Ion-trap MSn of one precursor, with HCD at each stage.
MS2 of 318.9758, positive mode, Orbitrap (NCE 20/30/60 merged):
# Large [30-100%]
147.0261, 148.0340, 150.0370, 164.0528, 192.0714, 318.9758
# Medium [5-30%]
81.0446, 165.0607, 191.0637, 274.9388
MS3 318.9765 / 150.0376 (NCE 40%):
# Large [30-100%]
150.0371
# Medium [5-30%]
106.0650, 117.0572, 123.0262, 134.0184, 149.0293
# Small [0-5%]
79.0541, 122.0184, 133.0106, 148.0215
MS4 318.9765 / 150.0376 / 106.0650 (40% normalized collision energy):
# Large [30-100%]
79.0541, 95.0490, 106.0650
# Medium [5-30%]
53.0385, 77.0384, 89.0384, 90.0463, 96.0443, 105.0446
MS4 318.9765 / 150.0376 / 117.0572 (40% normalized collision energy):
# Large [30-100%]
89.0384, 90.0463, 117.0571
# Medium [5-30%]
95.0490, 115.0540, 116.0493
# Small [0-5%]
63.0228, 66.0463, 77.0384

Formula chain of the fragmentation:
C10H12IN2S+, minus C2H4IN gives C8H8NS+, minus CS gives C7H8N+
C10H12IN2S+, minus C2H4IN gives C8H8NS+, minus HS gives C8H7N+
By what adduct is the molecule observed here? [M+H]+. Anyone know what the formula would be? C10H11IN2S. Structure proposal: Cc1sc(C)c(I)c1C1C=CNC=N1.
